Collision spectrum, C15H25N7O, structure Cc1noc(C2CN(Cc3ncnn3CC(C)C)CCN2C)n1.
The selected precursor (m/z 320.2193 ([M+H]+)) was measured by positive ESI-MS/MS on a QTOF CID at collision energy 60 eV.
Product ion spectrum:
intense: m/z 111.092 [C6H11N2+]
moderate: m/z 98.084 [C5H10N2+] 97.076 [C5H9N2+] 96.069 [C5H8N2+] 83.062 [C4H7N2+] 82.066 [C5H8N+] 70.066 [C4H8N+]
faint: m/z 80.050 [C5H6N+]
